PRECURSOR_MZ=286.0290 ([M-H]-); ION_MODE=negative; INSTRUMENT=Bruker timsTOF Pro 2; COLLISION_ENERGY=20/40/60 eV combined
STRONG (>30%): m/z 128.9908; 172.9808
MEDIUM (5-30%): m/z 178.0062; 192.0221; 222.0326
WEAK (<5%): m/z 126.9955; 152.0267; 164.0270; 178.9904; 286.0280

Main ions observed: 222.0326 C11H9ClNO2-; 192.0221 C10H7ClNO-; 128.9908 C6H3ClF-
m/z 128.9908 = C6H3ClF-
How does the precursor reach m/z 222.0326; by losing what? CHFO2
Which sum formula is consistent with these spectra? C12H11ClFNO4
2D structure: O=C(O)C1COCCN1C(=O)c1cc(Cl)ccc1F
